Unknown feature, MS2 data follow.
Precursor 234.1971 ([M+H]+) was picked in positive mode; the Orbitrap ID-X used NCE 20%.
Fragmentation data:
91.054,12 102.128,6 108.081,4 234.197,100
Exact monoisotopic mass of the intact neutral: 233.1892
The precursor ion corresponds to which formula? C14H24N3+
Peak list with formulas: 108.081 C7H10N+, 102.128 C6H16N+, 91.054 C7H7+
Composition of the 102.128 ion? C6H16N+
Name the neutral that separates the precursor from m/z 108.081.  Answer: C7H14N2
Diagnostic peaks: 91.054 = benzyl/tropylium
Determine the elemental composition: C14H23N3
Hydrogen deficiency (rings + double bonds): 5
Structural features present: guanidine; benzene ring
Putative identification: 1-Benzyl-3-hexylguanidine
Annotated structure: CCCCCCNC(N)=NCc1ccccc1
